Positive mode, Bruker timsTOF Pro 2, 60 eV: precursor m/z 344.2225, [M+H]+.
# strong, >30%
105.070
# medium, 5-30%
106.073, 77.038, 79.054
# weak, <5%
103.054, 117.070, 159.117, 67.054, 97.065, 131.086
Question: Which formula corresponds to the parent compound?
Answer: C21H29NO3
Question: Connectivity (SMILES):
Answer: Cc1ccccc1C1(C(=O)N2CCOC3(CCOCC3)C2)CCCC1
